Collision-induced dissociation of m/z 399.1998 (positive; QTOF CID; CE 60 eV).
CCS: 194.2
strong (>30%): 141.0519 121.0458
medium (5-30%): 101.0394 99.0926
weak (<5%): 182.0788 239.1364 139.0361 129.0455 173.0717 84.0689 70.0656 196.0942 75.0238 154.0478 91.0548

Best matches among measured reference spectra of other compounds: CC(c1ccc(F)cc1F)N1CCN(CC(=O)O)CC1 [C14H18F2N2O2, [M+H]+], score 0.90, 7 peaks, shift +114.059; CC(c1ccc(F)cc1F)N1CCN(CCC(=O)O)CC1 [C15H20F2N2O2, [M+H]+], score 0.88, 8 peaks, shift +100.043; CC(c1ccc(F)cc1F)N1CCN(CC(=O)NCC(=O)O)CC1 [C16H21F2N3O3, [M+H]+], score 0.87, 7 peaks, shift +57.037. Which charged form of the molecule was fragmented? [M+H]+. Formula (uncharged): C22H24F2N4O. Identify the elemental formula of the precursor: C22H25F2N4O+. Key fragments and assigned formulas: 239.1364 C13H17F2N2+; 182.0788 C10H10F2N+; 141.0519 C8H7F2+; 99.0926 C5H11N2+. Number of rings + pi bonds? 12. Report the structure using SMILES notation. CC(c1ccc(F)cc1F)N1CCN(CCc2nc3ccccc3c(=O)[nH]2)CC1.
